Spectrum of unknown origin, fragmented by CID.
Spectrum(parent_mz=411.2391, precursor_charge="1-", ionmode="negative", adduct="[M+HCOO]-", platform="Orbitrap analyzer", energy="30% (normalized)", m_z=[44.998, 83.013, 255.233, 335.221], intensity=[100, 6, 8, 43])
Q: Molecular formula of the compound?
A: C21H34O5
Q: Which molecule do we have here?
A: Allotetrahydrocortisol
Q: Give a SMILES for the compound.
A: CC12CCC(O)CC1CCC1C2C(O)CC2(C)C1CCC2(O)C(=O)CO
